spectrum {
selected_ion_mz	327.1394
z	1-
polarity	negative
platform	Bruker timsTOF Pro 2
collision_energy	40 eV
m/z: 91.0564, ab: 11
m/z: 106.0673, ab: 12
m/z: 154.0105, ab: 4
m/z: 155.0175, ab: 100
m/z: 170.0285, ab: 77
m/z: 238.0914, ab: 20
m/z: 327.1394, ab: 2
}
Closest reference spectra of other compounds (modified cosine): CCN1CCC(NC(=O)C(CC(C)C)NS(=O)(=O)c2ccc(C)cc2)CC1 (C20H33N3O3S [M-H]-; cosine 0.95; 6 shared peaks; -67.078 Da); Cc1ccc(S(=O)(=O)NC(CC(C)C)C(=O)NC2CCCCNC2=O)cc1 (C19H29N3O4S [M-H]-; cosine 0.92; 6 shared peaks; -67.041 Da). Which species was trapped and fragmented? [M-H]-. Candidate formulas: C23H20O2 (+1.1 ppm), C17H26Cl2N2 (-1.9 ppm), C15H24N2O4S (+3.0 ppm), C20H24O2S (-9.2 ppm), C11H17F5N6 (+9.7 ppm); 51 CHNOPSFCl formulas within 10 ppm. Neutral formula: C15H24N2O4S. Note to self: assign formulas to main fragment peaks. 238.0914 C12H16NO2S-, 170.0285 C7H8NO2S-, 155.0175 C7H7O2S-. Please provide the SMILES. Cc1ccc(S(=O)(=O)NC(CC(C)C)C(=O)NCCO)cc1.
